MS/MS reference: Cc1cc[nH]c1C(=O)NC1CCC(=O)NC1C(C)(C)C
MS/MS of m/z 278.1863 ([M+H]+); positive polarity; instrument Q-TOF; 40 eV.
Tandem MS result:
[
80.0497 (int. 11) <C5H6N+>
84.0447 (int. 7) <C4H6NO+>
108.0451 (int. 100) <C6H6NO+>
]
Ion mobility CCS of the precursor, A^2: 169.6
